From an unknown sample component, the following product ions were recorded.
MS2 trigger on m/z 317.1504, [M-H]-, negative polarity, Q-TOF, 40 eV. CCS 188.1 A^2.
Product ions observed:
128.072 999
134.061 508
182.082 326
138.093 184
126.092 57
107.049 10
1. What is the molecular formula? C17H22N2O4
2. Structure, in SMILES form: Cc1ccccc1C(=O)NCCC(=O)N1CCC(C(=O)O)CC1
